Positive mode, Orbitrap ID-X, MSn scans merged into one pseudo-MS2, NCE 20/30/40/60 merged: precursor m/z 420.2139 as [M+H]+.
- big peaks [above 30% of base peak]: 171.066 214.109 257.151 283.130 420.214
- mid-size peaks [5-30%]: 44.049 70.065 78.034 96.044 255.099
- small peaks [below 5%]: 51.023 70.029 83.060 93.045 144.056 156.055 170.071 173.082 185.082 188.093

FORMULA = C22H25N7O2
SMILES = COc1ccc(C)cc1NC(=O)N1CCN(c2ccc(Nc3ccccn3)nn2)CC1
